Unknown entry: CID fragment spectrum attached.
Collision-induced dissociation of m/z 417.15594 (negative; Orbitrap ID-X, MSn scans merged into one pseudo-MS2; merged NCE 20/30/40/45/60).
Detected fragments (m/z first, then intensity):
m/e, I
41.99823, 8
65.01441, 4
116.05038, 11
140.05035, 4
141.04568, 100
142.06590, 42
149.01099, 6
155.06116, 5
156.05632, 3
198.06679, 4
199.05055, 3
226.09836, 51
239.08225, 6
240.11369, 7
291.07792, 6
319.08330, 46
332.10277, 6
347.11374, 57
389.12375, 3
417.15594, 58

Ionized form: [M-H]-. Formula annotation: C23H22N4O4. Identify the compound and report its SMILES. CCCc1nnc(-c2cc3ccccc3n2CC(=O)Nc2ccc3c(c2)OCCO3)o1.
